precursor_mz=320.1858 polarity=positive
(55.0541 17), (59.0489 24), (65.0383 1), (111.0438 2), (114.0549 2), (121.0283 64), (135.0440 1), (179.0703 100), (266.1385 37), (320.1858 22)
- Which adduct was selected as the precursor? [M+H]+
- Candidate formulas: C18H25NO4 (+0.5 ppm), C15H26FNO5 (-3.1 ppm), C11H22F5N5 (-3.2 ppm), C19H26FNS (+4.8 ppm); 11 CHNOPSFCl formulas within 5 ppm
- Which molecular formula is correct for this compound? C18H25NO4
- Main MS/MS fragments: 266.1385 C14H20NO4+, 179.0703 C10H11O3+, 121.0283 C7H5O2+, 59.0489 C3H7O+, 55.0541 C4H7+
- Resolved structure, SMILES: COCCOc1ccc(C(=O)N2CCC(OCC3CC3)C2)cc1
- Which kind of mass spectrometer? Orbitrap ID-X
- CE: NCE 20/30/60 merged
